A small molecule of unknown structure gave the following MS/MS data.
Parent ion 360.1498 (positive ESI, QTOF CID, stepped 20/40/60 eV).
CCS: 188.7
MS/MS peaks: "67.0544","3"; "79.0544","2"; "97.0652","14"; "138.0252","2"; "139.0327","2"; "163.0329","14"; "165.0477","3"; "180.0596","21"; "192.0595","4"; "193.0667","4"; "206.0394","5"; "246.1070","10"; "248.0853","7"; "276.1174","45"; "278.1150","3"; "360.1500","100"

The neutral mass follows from [M+H]+ as 360.1498 - 1.0073 = 359.1425 Da.
Accurate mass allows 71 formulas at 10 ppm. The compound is C17H21N5O2S (+2.6 ppm, 10 rings plus double bonds).
Explaining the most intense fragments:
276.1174 C14H18N3OS+, loss of C3H4N2O
248.0853 C12H14N3OS+, loss of C5H8N2O
246.1070 C13H16N3S+, loss of C4H6N2O2
192.0595 C9H10N3S+, loss of C8H12N2O2
180.0596 C8H10N3S+, loss of C9H12N2O2
163.0329 C8H7N2S+, loss of C9H15N3O2
97.0652 C6H9O+, loss of C11H13N5OS
67.0544 C5H7+, loss of C12H15N5O2S
So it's c1(C)csc2nc(C)nc(NC(c3nc(C)no3)C3CCOCC3)c12, which fits C17H21N5O2S.
Record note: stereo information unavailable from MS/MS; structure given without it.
